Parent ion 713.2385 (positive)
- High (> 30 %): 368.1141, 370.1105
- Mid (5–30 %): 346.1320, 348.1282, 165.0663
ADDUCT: [2M+Na]+
FORMULA: C18H20ClN3O2
PRECURSOR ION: C36H40Cl2N6NaO4+
SMILES: Cc1nn(C)c(=O)c(C(=O)N2CC(C)(C)c3c(Cl)cccc32)c1C
INSTRUMENT: Bruker timsTOF Pro 2
COLLISION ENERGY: stepped 20/40/60 eV
CCS: 262.2
